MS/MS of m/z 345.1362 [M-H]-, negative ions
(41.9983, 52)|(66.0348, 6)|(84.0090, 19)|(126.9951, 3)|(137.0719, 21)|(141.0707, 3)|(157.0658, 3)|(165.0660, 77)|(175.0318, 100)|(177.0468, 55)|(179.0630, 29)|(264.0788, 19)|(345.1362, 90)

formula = C19H23ClN2O2
precursor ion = C19H22ClN2O2-
fragments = 264.0788 C14H15ClNO2-; 179.0630 C11H12Cl-; 177.0468 C11H10Cl-; 175.0318 C11H8Cl-; 165.0660 C8H9N2O2-; 137.0719 C7H9N2O-; 84.0090 C3H2NO2-; 41.9983 CNO-
smiles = Cn1cccc1C(O)CNC(=O)C1(c2ccc(Cl)cc2)CCCC1
instrument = Orbitrap ID-X, MSn scans merged into one pseudo-MS2
collision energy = NCE 20/30/40/60 merged
